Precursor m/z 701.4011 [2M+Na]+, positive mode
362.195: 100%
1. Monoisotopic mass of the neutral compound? 339.2059
2. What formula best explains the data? C19H25N5O
3. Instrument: Bruker timsTOF Pro 2
4. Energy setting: 40 eV
5. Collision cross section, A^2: 289.6
